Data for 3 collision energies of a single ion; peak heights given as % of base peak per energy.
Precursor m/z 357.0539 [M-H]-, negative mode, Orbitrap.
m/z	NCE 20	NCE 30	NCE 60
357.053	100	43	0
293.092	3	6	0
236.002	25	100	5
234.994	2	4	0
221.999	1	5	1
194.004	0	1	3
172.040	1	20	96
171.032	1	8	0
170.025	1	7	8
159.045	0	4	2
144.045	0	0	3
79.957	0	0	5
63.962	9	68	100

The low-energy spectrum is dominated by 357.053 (C17H13N2O5S-), the high-energy spectrum by 63.962 (O2S-).
fragments	236.002 C10H6NO4S-; 63.962 O2S-
formula	C17H14N2O5S
smiles	Cc1ccc(O)c(N=Nc2c(O)cc(S(=O)(=O)O)c3ccccc23)c1
name	Calmagite
